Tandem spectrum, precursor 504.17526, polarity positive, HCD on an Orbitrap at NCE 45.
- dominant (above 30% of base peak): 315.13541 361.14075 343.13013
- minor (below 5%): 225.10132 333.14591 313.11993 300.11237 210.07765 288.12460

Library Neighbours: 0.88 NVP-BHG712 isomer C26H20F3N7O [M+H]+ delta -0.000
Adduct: [M+H]+
Formula: C26H20F3N7O
Fragments: 343.13013 C19H15N6O+, 225.10132 C14H13N2O+
Rdbe: 19
Class: Benzenoids > Benzene and substituted derivatives > Anilides
Name: NVP-BHG712
Smiles: Cc1ccc(C(=O)Nc2cccc(C(F)(F)F)c2)cc1Nc1nc(-c2cccnc2)nc2c1cnn2C
